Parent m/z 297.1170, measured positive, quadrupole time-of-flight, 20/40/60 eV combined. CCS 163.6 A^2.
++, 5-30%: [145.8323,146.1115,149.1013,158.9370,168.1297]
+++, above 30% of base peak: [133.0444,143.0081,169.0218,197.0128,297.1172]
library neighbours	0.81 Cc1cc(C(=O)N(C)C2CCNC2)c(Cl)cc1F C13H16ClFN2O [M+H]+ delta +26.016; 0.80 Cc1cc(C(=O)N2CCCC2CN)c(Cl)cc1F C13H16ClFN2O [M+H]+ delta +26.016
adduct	[M+H]+
formula	C15H18ClFN2O
fragments	169.0218 C9H7ClF+; 143.0081 C7H5ClF+; 133.0444 C9H6F+
rdbe	7
smiles	NCC1CCCN1C(=O)C1CC1c1c(F)cccc1Cl
